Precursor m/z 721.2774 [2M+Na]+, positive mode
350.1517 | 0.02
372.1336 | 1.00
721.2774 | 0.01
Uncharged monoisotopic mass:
349.1438
Provide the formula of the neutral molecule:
C17H20FN3O4
Instrument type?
Bruker timsTOF Pro 2
Which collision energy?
20 eV
CCS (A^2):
254.2
